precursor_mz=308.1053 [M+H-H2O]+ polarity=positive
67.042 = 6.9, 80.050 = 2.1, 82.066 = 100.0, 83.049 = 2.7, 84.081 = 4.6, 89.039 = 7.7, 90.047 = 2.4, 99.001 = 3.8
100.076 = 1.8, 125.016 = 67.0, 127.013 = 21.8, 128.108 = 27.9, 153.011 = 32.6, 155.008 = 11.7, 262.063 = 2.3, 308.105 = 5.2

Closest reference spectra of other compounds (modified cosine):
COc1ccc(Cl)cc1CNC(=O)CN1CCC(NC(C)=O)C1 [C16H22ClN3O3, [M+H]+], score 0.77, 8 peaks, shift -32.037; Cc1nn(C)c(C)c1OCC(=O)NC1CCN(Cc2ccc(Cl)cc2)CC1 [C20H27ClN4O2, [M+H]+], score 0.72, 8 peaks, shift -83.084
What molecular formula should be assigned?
C16H20ClNO4
Q: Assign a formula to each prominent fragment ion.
153.011 C8H6ClO+, 128.108 C7H14NO+, 125.016 C7H6Cl+, 99.001 C5H4Cl+, 89.039 C7H5+, 84.081 C5H10N+, 82.066 C5H8N+, 67.042 C4H5N+
What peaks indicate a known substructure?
125.016 = chlorobenzyl
Annotation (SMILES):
CCOC1CC(O)(CNC(=O)C2COc3ccc(Cl)cc32)C1
Instrument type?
Bruker timsTOF Pro 2
Collision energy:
stepped 20/40/60 eV
Collision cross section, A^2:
166.6
